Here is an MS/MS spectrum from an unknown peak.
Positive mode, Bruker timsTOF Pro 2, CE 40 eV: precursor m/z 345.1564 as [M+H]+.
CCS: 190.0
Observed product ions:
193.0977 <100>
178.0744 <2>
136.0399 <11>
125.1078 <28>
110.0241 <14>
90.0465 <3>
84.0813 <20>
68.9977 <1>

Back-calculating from [M+H]+, 345.1564 - 1.0073 yields a neutral mass of 344.1491 Da.
Mass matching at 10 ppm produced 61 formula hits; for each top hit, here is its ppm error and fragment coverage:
C10H20N10O2S -0.1 ppm, 100%
C14H21FN4O5 -1.4 ppm, 100%
C17H20N4O4 +1.9 ppm, 100%
Parsimony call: C17H20N4O4 (+1.9 ppm, RDBE 10) beats C10H20N10O2S, which covers the fragments equally but needs more heteroatom kinds.
Fragment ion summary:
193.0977 C10H13N2O2+, loss of C7H8N2O2
136.0399 C7H6NO2+, loss of C10H15N3O2
125.1078 C7H13N2+, loss of C10H8N2O4
90.0465 C7H6+, loss of C10H15N4O4
Substructures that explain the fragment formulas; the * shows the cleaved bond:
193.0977 *C(=O)c1c(C)nc(C(C)(C)C)[nH]c1=O
136.0399 *Cc1cccc([N+](=O)[O-])c1
90.0465 *Cc1cccc(*)c1
Confirmed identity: 2-tert-butyl-4-methyl-N-[(3-nitrophenyl)methyl]-6-oxo-1,6-dihydropyrimidine-5-carboxamide, C17H20N4O4, Cc1nc(C(C)(C)C)[nH]c(=O)c1C(=O)NCc1cccc([N+](=O)[O-])c1
